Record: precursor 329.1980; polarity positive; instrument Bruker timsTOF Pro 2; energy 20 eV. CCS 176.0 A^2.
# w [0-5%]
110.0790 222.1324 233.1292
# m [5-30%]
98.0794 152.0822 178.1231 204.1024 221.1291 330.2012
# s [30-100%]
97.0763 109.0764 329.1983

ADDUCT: [M+H]+
FORMULA: C18H24N4O2
FRAGMENTS: 233.1292 C13H17N2O2+, 221.1291 C12H17N2O2+, 204.1024 C12H14NO2+, 178.1231 C11H16NO+, 152.0822 C7H10N3O+, 109.0764 C6H9N2+, 97.0763 C5H9N2+
SMILES: c1ccccc1C1(C)CN(C(=O)NCc2c(C)n[nH]c2C)CCO1
